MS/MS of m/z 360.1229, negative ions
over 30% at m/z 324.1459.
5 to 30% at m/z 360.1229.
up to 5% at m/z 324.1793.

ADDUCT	[M+Cl]-
CANDIDATE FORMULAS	C9H23N7O4S (+0.8 ppm), C17H19N5O2 (-1.2 ppm), C14H28FNO2S2 (-3.2 ppm), C12H22F3N5S (-4.0 ppm); 15 CHNOPSFCl formulas within 5 ppm
FORMULA	C17H19N5O2
FRAGMENTS	324.1459 C17H18N5O2-
NEUTRAL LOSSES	ClH (hydrogen chloride) to 324.1459
SMILES	Cc1nc(NCC2(O)CCOC2)c2cnn(-c3ccccc3)c2n1
INSTRUMENT	Orbitrap ID-X
COLLISION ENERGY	NCE 15%
